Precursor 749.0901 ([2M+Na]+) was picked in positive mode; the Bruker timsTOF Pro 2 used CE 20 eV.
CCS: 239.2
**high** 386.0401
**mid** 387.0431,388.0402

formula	C13H12F3N3O4S
precursor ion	C26H24F6N6NaO8S2+
